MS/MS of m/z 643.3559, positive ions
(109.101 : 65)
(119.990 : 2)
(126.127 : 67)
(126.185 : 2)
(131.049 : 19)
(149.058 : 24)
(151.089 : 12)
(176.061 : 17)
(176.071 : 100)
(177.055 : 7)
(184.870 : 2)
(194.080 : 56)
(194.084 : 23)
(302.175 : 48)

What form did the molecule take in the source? [2M+H]+. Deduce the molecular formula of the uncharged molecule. C18H24FNO3. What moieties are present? carboxylic acid; amide; benzene ring. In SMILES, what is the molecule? CC(NC(=O)CCc1ccc(C(=O)O)cc1)C1CCC(F)CC1. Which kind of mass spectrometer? Bruker timsTOF Pro 2. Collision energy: 60 eV. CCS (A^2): 252.6.
